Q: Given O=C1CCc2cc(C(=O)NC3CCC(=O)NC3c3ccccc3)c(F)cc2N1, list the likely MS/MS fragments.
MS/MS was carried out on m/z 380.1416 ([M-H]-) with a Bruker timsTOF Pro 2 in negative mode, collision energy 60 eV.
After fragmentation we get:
> MZ 164.052 INT 100 C9H7FNO-
> MZ 144.046 INT 55 C9H6NO-
> MZ 162.036 INT 52 C9H5FNO-
> MZ 207.057 INT 29
> MZ 145.041 INT 14 C8H5N2O-
> MZ 149.028 INT 13 C8H4FNO-
> MZ 136.057 INT 12 C8H7FN-
> MZ 134.040 INT 10 C8H5FN-
Collision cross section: 199.2
